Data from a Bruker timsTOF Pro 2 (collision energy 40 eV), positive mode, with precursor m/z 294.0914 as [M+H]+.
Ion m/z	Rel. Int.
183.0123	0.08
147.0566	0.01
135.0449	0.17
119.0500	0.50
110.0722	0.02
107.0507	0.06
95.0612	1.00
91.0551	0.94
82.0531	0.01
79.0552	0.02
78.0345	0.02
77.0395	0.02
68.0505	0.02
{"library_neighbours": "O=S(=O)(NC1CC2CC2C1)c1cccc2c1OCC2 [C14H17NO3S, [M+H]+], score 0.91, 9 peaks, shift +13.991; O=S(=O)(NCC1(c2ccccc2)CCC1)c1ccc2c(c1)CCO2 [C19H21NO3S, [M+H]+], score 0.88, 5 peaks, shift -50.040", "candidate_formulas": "C13H15N3O3S (+2.4 ppm), C10H13F6NO2 (-3.2 ppm), C9H15N3O8 (-6.1 ppm), C12H18Cl2FN3 (-7.0 ppm); 42 CHNOPSFCl formulas within 10 ppm", "formula": "C13H15N3O3S", "fragments": "183.0123 C8H7O3S+, 119.0500 C8H7O+, 107.0507 C7H7O+, 95.0612 C5H7N2+, 91.0551 C7H7+", "groups": "sulfonamide, benzene ring, pyrazole", "smiles": "O=S(=O)(NCCc1cn[nH]c1)c1cccc2c1OCC2"}
